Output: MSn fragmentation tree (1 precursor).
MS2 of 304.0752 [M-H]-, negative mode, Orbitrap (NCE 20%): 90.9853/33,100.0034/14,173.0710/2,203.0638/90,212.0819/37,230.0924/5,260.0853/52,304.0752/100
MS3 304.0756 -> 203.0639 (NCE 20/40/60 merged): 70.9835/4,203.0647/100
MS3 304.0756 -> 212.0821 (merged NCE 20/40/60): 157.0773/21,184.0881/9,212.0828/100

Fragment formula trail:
C14H14N3O3S- -(C3H3NO3)-> C11H11N2S-
{"formula": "C14H15N3O3S", "smiles": "Nc1c(C(=O)NCC(=O)O)sc2nc3c(cc12)CCCC3"}
